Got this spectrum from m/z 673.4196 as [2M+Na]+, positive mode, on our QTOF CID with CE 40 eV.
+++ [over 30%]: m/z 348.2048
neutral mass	325.2154
formula	C20H27N3O
fragments	348.2048 C20H27N3NaO+
groups	tertiary amine; urea; benzene ring; piperidine; alkyne
smiles	O=C(NCC#Cc1ccccc1)N1CCC(N2CCCCC2)CC1
name	N-(3-phenylprop-2-yn-1-yl)-[1,4'-bipiperidine]-1'-carboxamide
